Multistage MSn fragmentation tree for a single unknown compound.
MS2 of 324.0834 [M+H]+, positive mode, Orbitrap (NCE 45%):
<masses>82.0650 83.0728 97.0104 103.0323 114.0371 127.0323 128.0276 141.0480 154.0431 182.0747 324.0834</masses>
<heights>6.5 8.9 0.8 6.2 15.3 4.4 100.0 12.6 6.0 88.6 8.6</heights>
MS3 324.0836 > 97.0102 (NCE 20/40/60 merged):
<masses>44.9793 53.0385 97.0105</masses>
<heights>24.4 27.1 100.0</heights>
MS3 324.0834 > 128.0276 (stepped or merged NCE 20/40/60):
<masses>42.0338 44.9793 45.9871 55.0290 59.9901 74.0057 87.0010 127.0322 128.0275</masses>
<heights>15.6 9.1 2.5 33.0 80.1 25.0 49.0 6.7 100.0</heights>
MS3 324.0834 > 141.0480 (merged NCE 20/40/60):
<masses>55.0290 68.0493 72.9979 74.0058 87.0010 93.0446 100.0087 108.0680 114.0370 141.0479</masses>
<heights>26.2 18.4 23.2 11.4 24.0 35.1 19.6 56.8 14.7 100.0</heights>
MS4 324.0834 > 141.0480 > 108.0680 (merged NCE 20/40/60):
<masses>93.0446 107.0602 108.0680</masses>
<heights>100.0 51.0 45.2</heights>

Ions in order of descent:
C14H18N3O2S2+ -(C9H13N3O2S)-> C5H5S+
C14H18N3O2S2+ -(C10H12O2S)-> C4H6N3S+
C14H18N3O2S2+ -(C8H9NO2S)-> C6H9N2S+ -(HS)-> C6H8N2+
Which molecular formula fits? C14H17N3O2S2
SMILES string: Cc1nsc(N2CCC(S(=O)(=O)c3ccccc3)CC2)n1
